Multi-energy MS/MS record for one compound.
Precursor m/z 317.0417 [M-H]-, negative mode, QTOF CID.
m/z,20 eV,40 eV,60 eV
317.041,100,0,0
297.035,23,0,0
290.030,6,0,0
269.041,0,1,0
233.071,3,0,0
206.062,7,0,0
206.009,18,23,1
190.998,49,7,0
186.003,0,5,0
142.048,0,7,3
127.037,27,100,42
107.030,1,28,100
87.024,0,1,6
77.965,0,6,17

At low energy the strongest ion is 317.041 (C12H11F2N2O4S-), but at high energy 107.030 (C7H4F-) outgrows it.
1. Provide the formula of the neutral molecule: C12H12F2N2O4S
2. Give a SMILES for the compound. Cc1cc(F)c(S(=O)(=O)NC2CCC(=O)NC2=O)cc1F
